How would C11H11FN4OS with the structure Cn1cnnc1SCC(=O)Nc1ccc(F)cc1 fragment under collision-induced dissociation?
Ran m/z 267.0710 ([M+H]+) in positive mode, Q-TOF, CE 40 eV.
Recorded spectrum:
Mz: [74.0057, 84.0556, 95.0291, 96.0368, 97.0449, 109.0453, 111.0476, 116.0276, 122.0404, 124.0563, 128.0281, 130.0240, 135.0485, 150.0354, 156.0230, 166.0116]
relInt: [3, 14, 7, 6, 12, 12, 20, 7, 40, 53, 100, 6, 6, 25, 40, 3]
CCS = 158.4
